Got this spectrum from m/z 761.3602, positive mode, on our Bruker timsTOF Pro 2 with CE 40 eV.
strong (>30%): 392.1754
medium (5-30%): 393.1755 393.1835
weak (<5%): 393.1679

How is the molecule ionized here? [2M+Na]+. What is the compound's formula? C21H24FN3O2.
